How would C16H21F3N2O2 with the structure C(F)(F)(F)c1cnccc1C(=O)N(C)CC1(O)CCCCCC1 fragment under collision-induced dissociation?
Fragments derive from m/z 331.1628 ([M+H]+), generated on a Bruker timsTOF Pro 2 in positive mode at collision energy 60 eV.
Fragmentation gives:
- SMALL (≤ 5 %): 78.0347, 95.0865 [C7H11+], 101.0206, 122.0409, 135.0565, 146.0235
- MEDIUM (5–30 %): 96.0248, 128.0318, 142.0473, 144.0271
- LARGE (> 30 %): 147.0298 [C6H4F3N+], 148.0379 [C6H5F3N+]
CCS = 175.6
